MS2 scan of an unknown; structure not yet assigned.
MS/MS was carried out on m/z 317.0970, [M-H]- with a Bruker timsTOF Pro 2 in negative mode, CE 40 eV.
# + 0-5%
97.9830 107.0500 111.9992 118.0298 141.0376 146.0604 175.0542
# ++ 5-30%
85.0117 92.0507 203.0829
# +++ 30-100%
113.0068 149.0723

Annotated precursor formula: C16H17N2O3S-. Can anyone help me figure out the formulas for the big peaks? 203.0829 C11H11N2O2-, 149.0723 C8H9N2O-, 113.0068 C5H5OS-, 92.0507 C6H6N-, 85.0117 C4H5S-. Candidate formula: C16H18N2O3S. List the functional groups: amide, thioether, benzene ring, furan. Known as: N-methyl-3-{2-[(2-methylfuran-3-yl)sulfanyl]propanamido}benzamide. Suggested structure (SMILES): CNC(=O)c1cccc(NC(=O)C(C)Sc2ccoc2C)c1.
